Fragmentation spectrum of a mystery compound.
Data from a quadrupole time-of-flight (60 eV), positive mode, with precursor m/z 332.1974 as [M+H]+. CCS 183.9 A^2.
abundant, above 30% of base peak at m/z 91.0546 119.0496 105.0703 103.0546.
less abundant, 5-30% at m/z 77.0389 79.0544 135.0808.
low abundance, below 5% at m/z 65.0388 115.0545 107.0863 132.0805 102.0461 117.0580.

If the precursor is [M+H]+, then M = 332.1974 - 1.0073 = 331.1901 Da.
formula_candidates=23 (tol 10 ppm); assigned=C18H25N3O3; error=+1.6 ppm; rdbe=8
The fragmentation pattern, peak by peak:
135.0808 C9H11O+, loss of C9H15N3O2
119.0496 C8H7O+, loss of C10H19N3O2
115.0545 C9H7+, loss of C9H19N3O3
105.0703 C8H9+, loss of C10H17N3O3
103.0546 C8H7+, loss of C10H19N3O3
91.0546 C7H7+, loss of C11H19N3O3; benzyl/tropylium
79.0544 C6H7+, loss of C12H19N3O3
77.0389 C6H5+, loss of C12H21N3O3; phenyl
Annotated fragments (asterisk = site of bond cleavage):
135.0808 *Cc1ccc(COC)cc1
119.0496 *c1ccc(COC)cc1
105.0703 *Cc1ccc(C*)cc1
103.0546 *Cc1ccc(C*)cc1
ID: CCn1cc(OC2COCC2NCc2ccc(COC)cc2)cn1  FORMULA: C18H25N3O3
